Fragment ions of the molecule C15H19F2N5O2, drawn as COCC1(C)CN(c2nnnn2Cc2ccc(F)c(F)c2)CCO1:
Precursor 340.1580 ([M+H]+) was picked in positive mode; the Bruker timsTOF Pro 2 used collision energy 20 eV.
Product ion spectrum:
85.066 (3) = C5H9O+
127.036 (30) = C7H5F2+
238.090 (11) = C10H10F2N5+
268.101 (100) = C11H12F2N5O+
308.132 (7) = C14H16F2N5O+
340.158 (23) = C15H20F2N5O2+
